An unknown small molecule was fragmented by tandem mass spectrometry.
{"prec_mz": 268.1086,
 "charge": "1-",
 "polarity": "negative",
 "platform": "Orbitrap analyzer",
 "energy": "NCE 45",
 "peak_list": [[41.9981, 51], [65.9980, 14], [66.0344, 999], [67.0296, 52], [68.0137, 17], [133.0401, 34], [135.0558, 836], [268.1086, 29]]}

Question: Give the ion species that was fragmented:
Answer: [M-H]-
Question: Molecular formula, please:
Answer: C15H15N3O2
Question: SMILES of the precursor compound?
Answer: O=C(NCc1ccccc1)c1cc(=O)[nH]c(C2CC2)n1
